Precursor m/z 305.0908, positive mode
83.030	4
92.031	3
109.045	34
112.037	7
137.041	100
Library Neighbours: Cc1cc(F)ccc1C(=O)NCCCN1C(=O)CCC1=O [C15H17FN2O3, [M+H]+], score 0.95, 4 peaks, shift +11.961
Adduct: [M+H]+
Formula: C13H12F4N2O2
Diagnostic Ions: 109.045 = fluorobenzyl
Smiles: Cc1cc(F)cc(C(=O)N2CC(=O)N(CC(F)(F)F)C2)c1
Name: 1-(3-fluoro-5-methylbenzoyl)-3-(2,2,2-trifluoroethyl)imidazolidin-4-one
Instrument: Bruker timsTOF Pro 2
Collision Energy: 40 eV
Ccs: 166.4
